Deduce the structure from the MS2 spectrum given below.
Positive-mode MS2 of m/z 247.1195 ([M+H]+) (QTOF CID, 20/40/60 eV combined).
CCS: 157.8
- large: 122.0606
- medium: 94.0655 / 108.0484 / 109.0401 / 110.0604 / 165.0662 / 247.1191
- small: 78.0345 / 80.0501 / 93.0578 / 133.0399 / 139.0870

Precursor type [M+H]+; M(neutral) = 247.1195 - 1.0073 = 246.1122 Da.
With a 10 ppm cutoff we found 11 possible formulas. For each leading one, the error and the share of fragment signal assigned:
C12H14N4O2 +2.2 ppm, 88%
C9H15FN4O3 -2.4 ppm, 82%
C10H19N2O3P -4.5 ppm, 86%
C9H18ClF3N2 +4.7 ppm, 59%
C7H15ClN8 +5.7 ppm, 76%
Equal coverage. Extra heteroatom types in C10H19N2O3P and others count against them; C12H14N4O2 stands (+2.2 ppm, RDBE 8).
Peak-by-peak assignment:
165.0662 C8H9N2O2+, loss of C4H6N2
139.0870 C7H11N2O+, loss of C5H4N2O
122.0606 C7H8NO+, loss of C5H7N3O
110.0604 C6H8NO+, loss of C6H7N3O
109.0401 C5H5N2O+, loss of C7H10N2O
94.0655 C6H8N+, loss of C6H7N3O2
78.0345 C5H4N+, loss of C7H11N3O2
Explained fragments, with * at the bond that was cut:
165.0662 *C(=O)NCc1ccc(OC)nc1
139.0870 *NCc1ccc(OC)nc1
122.0606 *Cc1ccc(OC)nc1
110.0604 *c1ccc(OC)nc1
Assigned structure COc1ccc(CNC(=O)c2cc(C)n[nH]2)cn1; molecular formula C12H14N4O2.
